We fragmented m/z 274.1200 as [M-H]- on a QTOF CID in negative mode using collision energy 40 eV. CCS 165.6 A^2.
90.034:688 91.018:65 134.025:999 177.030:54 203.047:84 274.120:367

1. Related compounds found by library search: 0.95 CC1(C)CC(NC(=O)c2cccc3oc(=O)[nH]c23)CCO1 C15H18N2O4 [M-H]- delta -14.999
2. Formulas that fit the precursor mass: C6H19ClFN7O2 (0.0 ppm), C14H17N3O3 (+1.0 ppm), C9H18ClN7O (+4.1 ppm), C13H22ClNO3 (-5.6 ppm), C9H17F4N3O2 (+5.8 ppm); 17 CHNOPSFCl formulas within 10 ppm
3. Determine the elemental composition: C14H17N3O3
4. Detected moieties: amide, tertiary amine, benzene ring, piperidine
5. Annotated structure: CN1CCC(NC(=O)c2cccc3oc(=O)[nH]c23)CC1
